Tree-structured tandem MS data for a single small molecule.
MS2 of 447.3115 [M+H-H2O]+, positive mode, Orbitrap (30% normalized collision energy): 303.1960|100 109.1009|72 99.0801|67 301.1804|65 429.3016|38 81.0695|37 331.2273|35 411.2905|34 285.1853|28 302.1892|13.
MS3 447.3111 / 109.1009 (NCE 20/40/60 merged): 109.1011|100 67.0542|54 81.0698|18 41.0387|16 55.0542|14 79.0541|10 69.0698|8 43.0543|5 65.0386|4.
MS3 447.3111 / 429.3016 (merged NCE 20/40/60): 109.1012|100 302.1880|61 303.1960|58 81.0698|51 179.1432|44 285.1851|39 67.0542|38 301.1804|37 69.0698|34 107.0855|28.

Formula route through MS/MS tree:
C27H43O5+, minus C19H30O5 gives C8H13+
C27H43O5+, minus H2O gives C27H41O4+
{"formula": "C27H44O6", "class": "Steroids and steroid derivatives / Bile acids, alcohols and derivatives", "smiles": "CC(C(O)CCC(C)(C)O)C1CCC2(O)C3=CC(=O)C4CC(O)C(O)CC4(C)C3CCC12C", "reported_from": "Polypodium vulgare, Polypodium virginianum and others"}
